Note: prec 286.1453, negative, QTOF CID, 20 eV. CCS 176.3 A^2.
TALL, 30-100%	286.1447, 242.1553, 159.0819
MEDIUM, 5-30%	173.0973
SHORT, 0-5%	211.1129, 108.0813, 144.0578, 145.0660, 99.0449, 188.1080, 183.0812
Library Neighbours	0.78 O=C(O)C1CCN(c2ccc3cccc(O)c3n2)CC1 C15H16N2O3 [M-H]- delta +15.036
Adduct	[M-H]-
Neutral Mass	287.1521
Formula	C17H21NO3
Precursor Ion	C17H20NO3-
Groups	carboxylic acid; tertiary amine; benzene ring; furan
Smiles	Cc1c(CN(C)C(C(=O)O)C2CC2)oc2c(C)cccc12
